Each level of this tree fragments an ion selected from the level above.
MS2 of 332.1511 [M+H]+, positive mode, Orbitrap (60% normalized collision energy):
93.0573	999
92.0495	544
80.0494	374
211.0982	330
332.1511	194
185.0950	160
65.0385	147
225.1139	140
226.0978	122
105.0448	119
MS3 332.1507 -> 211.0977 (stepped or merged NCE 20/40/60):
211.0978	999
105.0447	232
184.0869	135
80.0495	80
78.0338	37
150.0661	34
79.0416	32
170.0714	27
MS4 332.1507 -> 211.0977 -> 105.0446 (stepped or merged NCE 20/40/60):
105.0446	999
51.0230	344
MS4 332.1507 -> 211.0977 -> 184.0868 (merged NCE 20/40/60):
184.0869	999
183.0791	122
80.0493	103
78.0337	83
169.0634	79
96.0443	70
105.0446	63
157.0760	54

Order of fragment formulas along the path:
C19H18N5O+ -(C7H7NO)-> C12H11N4+ -(C6H6N2)-> C6H5N2+
C19H18N5O+ -(C7H7NO)-> C12H11N4+ -(CHN)-> C11H10N3+
Question: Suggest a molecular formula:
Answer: C19H17N5O
Question: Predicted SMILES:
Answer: Cc1nc(-c2cccnc2)nc2c1CCC(=O)N2Cc1ccncc1
Question: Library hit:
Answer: 4-METHYL-2-(PYRIDIN-3-YL)-8-[(PYRIDIN-4-YL)METHYL]-5H,6H,7H,8H-PYRIDO[2,3-D]PYRIMIDIN-7-ONE
